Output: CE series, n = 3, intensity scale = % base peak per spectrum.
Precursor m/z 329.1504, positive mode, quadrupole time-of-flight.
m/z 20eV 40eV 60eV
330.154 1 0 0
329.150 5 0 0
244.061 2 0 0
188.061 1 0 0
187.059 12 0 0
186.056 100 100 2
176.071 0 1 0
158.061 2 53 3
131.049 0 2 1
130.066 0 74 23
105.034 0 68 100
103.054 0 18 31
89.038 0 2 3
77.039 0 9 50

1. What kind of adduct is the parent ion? [M+H]+
2. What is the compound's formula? C18H20N2O4
3. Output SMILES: Cc1nc(C(=O)OCC(=O)NC2CCCC2)c(-c2ccccc2)o1
